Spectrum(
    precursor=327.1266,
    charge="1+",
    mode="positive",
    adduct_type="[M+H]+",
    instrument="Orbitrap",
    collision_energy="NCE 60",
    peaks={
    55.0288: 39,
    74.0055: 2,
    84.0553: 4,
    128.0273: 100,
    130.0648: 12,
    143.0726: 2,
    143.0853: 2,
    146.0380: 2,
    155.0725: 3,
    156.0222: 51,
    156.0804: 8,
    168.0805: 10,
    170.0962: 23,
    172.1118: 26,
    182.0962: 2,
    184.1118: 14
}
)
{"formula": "C17H18N4OS", "name": "9-{[(4-methyl-4H-1,2,4-triazol-3-yl)sulfanyl]acetyl}-2,3,4,9-tetrahydro-1H-carbazole", "smiles": "Cn1cnnc1SCC(=O)n1c2c(c3ccccc31)CCCC2"}
